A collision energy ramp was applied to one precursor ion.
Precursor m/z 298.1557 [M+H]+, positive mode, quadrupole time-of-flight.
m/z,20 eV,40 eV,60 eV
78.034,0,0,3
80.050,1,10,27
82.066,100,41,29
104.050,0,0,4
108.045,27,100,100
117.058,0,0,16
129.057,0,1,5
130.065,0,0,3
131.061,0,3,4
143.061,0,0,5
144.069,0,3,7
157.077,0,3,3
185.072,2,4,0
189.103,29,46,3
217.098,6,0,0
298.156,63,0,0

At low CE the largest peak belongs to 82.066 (C5H8N+); by high CE, 108.045 (C6H6NO+) is largest.
Q: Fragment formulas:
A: 189.103 C11H13N2O+; 117.058 C8H7N+; 108.045 C6H6NO+; 82.066 C5H8N+; 80.050 C5H6N+
Q: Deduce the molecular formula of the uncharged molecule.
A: C17H19N3O2
Q: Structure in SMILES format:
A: c1ccn(C)c1C(=O)Nc1ccc2c(ccn2CCOC)c1
